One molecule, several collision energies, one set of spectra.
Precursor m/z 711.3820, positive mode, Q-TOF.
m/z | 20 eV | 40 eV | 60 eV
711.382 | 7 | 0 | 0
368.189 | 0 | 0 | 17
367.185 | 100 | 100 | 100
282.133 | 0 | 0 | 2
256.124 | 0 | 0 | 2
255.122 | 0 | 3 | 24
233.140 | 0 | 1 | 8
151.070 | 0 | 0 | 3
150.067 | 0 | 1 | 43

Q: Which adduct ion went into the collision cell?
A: [2M+Na]+
Q: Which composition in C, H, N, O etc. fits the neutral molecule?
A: C17H24N6O2
Q: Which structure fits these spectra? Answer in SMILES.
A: c1(C(C)C)nc(C2(NC(=O)c3cnc(N(C)C)cn3)CCCC2)no1
